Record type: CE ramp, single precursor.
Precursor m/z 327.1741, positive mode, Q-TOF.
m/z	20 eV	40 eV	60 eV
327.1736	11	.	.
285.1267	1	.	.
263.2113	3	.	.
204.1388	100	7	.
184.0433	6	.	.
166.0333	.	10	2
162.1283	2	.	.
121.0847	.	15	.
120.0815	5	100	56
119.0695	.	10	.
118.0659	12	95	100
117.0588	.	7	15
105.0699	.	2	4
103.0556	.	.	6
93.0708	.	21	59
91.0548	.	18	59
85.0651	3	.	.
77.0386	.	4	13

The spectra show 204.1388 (C13H18NO+) as the strongest signal at low energy, with 118.0659 (C8H8N+) taking its place at high energy.
adduct	[M+H]+
fragments	204.1388 C13H18NO+, 166.0333 C8H8NOS+, 120.0815 C8H10N+, 118.0659 C8H8N+, 117.0588 C8H7N+, 93.0708 C7H9+, 91.0548 C7H7+, 77.0386 C6H5+
formula	C16H26N2O3S
smiles	CC(C)NS(=O)(=O)Cc1ccccc1CNC(=O)C(C)(C)C
